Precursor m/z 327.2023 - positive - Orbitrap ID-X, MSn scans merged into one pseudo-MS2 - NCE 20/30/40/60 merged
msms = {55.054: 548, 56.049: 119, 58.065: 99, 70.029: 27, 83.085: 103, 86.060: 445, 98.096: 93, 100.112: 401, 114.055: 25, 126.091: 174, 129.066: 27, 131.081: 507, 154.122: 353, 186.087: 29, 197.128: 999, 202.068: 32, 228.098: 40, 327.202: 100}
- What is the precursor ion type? [M+H]+
- What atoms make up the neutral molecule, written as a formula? C15H26N4O4
- Interpreted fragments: 197.128 C10H17N2O2+, 131.081 C5H11N2O2+, 100.112 C6H14N+, 86.060 C4H8NO+, 55.054 C4H7+
- Which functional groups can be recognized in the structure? amide, urea, morpholine
- Assigned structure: NC(=O)C1CN(C(=O)NCCC(=O)N2CCCCCC2)CCO1
